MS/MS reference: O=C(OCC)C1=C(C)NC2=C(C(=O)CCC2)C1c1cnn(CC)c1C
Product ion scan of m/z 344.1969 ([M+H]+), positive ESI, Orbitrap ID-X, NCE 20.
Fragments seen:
Dominant (over 30%): 344.1959 [C19H26N3O3+]; 234.1122 [C13H16NO3+]. Intermediate (5 to 30%): 111.0914 [C6H11N2+]. Minor (up to 5%): 206.0809 [C11H12NO3+].
